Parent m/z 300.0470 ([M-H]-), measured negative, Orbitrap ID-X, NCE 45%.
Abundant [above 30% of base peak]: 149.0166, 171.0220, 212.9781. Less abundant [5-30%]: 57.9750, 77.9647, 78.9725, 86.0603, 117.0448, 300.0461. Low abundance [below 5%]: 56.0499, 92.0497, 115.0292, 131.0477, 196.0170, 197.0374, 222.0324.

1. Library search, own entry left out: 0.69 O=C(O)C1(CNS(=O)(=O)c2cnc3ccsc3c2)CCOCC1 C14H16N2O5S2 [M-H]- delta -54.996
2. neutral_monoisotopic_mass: 301.0555
3. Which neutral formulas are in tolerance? C13H16ClNO3S (+1.1 ppm), C12H16NO4PS (+1.7 ppm), C7H11F3N5O3P (-2.9 ppm), C8H11ClF3N5O2 (-3.5 ppm), C11H15N3O3S2 (-4.0 ppm); 26 CHNOPSFCl formulas within 5 ppm
4. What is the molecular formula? C11H15N3O3S2
5. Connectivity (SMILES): NS(=O)(=O)c1ccc(NC(=S)N2CCOCC2)cc1
6. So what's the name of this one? N-(4-sulfamoylphenyl)morpholine-4-carbothioamide
